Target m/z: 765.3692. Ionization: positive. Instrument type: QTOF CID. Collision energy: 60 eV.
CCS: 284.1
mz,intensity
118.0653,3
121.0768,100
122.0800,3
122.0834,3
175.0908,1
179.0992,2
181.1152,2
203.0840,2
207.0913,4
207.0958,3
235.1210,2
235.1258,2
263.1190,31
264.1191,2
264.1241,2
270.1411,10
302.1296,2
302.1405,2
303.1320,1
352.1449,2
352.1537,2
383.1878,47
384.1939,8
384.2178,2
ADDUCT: [2M+H]+
FORMULA: C21H23FN4O2
PRECURSOR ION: C42H47F2N8O4+
FRAGMENTS: 383.1878 C21H24FN4O2+, 263.1190 C14H16FN2O2+
SMILES: CN1C(=O)CC(C(=O)N2CCN(c3ccccc3F)CC2)C1c1cccnc1
